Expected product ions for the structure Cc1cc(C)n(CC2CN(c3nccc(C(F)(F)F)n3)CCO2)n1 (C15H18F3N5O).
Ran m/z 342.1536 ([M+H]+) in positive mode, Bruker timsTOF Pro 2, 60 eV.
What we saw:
{147.017[100] 153.103[75] 190.059[51] 109.076[50] 176.044[49] 169.045[42] 202.060[40] 129.027[32] 135.092[30] 170.053[27] 182.053[23] 102.015[22] 156.037[21] 174.028[16] 148.027[16] 97.076[16]}
